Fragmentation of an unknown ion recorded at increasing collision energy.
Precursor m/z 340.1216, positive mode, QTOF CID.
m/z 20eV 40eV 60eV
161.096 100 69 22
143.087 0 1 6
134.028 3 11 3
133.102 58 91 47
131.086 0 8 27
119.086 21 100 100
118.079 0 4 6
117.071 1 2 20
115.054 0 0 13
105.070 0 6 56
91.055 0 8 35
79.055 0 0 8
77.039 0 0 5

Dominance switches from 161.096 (C11H13O+) to 119.086 (C9H11+) across the collision energy range.
Adduct	[M+H]+
Fragments	161.096 C11H13O+; 134.028 C4H8NO2S+; 133.102 C10H13+; 131.086 C10H11+; 119.086 C9H11+; 117.071 C9H9+; 115.054 C9H7+; 105.070 C8H9+
Formula	C16H21NO5S
Smiles	Cc1cc(C)cc(CCC(=O)N2CCS(=O)(=O)CC2C(=O)O)c1
